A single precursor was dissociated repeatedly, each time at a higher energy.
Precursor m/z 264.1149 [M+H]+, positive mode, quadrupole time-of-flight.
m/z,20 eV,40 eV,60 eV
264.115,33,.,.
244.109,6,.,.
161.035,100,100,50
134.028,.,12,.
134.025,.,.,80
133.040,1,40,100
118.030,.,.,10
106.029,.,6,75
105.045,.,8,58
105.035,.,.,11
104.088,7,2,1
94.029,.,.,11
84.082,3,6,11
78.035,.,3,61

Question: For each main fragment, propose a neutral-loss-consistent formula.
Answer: 161.035 C8H5N2O2+, 84.082 C5H10N+
Question: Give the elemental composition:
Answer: C13H14FN3O2
Question: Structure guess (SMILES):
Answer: CC1(F)CCN(C(=O)c2cc(-c3ccoc3)n[nH]2)C1
Question: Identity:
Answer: 5-(3-fluoro-3-methylpyrrolidine-1-carbonyl)-3-(furan-3-yl)-1H-pyrazole
